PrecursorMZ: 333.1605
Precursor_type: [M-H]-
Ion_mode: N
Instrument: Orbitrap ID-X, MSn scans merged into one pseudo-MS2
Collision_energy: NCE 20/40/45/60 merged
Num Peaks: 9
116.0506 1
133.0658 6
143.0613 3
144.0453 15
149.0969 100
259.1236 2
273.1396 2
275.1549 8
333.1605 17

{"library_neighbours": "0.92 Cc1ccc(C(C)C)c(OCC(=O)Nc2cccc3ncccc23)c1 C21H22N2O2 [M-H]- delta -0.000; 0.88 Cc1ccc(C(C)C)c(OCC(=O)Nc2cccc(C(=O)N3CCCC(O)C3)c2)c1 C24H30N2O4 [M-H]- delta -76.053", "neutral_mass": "334.1681", "candidate_formulas": "C21H22N2O2 (-1.1 ppm), C16H22F4N2O (+2.8 ppm), C14H22N8S (-3.1 ppm); 20 CHNOPSFCl formulas within 5 ppm", "formula": "C21H22N2O2", "rdbe": "12", "smiles": "CC(C)(C)c1ccc(OCC(=O)Nc2cccc3ncccc23)cc1"}
